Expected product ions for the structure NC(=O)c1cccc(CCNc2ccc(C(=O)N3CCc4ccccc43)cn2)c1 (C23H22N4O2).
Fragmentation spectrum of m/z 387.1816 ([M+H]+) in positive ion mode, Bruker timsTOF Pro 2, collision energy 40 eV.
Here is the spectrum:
mz,intensity
286.1202,4
268.1086,100
253.0977,50
251.0819,11
250.0981,4
225.1026,5
222.0792,15
148.0759,5
131.0496,42
128.0496,4
106.0529,3
103.0548,5
Collision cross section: 189.6
